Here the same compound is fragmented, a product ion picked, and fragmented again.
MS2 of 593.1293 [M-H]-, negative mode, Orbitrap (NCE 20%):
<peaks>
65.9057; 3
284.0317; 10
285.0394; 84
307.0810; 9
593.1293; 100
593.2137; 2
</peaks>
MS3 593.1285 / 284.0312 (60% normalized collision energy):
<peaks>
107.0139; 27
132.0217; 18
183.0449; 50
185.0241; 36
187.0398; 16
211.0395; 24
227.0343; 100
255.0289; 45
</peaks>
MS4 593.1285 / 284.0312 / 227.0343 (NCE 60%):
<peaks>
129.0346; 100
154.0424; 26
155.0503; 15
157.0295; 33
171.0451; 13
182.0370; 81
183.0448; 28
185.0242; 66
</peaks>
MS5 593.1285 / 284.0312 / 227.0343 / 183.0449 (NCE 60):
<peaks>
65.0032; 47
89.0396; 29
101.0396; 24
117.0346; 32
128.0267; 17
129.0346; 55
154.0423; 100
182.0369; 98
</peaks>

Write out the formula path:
C30H25O13-, minus C15H17O7 gives C15H8O6-, minus C2HO2 gives C13H7O4-, minus CO2 gives C12H7O2-
{"formula": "C30H26O13", "np_class": "Shikimates and Phenylpropanoids; Flavonoids", "smiles": "O=C(C=Cc1ccc(O)cc1)OCC1OC(Oc2c(-c3ccc(O)cc3)oc3cc(O)cc(O)c3c2=O)C(O)C(O)C1O", "name": "Tiliroside"}
